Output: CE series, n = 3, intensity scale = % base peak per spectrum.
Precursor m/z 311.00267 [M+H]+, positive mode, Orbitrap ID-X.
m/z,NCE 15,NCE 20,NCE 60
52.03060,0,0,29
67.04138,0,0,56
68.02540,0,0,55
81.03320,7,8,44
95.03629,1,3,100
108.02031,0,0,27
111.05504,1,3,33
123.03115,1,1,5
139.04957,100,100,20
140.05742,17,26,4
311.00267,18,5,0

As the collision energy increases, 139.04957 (C6H7N2O2+) gives way to 95.03629 (C5H5NO+) as the dominant ion.
1. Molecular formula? C12H11BrN2O3
2. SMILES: NNC(=O)c1ccc(COc2ccccc2Br)o1
